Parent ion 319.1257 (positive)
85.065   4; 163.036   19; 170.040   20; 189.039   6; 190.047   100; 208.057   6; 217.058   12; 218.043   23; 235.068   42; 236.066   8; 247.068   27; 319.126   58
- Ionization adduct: [M+H]+
- Which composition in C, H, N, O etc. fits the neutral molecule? C17H16F2N2O2
- PRECURSOR_FORMULA: C17H17F2N2O2+
- Functional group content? amide, benzene ring, pyridine, aryl fluoride
- Which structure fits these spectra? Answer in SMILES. O=C(NC1CCOCC1)c1ccc(-c2cc(F)ccc2F)cn1
- Instrument: Bruker timsTOF Pro 2
- Which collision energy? stepped 20/40/60 eV
- CCS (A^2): 179.5
